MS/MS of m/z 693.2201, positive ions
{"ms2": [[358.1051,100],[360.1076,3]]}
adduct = [2M+Na]+
neutral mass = 335.1158
formula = C20H17NO4
precursor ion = C40H34N2NaO8+
fragments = 358.1051 C20H17NNaO4+
instrument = Bruker timsTOF Pro 2
collision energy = 20/40/60 eV combined
ccs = 250.0
